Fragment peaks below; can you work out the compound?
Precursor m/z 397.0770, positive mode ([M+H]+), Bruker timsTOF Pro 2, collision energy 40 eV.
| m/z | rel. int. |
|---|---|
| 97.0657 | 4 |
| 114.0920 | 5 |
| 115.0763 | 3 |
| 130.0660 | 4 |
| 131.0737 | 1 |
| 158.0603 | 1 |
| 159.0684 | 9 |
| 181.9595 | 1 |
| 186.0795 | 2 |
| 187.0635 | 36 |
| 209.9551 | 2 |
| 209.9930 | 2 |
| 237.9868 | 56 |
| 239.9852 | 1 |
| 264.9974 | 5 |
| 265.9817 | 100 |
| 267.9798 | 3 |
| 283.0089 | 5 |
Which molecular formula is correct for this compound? C17H21BrN2O4
Compound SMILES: C(CC(=O)O)C(C)(C)NC(=O)C1CCN(c2ccccc2Br)C1=O
Proper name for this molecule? 4-{[1-(2-bromophenyl)-2-oxopyrrolidin-3-yl]formamido}-4-methylpentanoic acid
